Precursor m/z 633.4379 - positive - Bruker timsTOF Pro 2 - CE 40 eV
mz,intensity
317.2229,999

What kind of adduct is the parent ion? [2M+H]+. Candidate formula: C19H28N2O2. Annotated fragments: 317.2229 C19H29N2O2+. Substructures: alcohol; urea; benzene ring. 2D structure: O=C(NC1CCC(O)CC1)NC1CCC(Cc2ccccc2)C1. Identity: 3-(3-benzylcyclopentyl)-1-[(1r,4r)-4-hydroxycyclohexyl]urea.
